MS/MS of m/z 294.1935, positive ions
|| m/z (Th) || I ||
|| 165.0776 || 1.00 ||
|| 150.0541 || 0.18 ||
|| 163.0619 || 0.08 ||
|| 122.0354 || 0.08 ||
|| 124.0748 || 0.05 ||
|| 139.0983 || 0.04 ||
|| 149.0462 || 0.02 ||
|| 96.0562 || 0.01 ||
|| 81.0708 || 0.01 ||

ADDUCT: [M+H]+
FORMULA: C14H23N5O2
SMILES: COCC1(CNC(=O)Nc2cnc(N(C)C)nc2)CCC1
NAME: 1-[2-(dimethylamino)pyrimidin-5-yl]-3-{[1-(methoxymethyl)cyclobutyl]methyl}urea
INSTRUMENT: Bruker timsTOF Pro 2
COLLISION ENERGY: 40 eV
CCS: 177.0
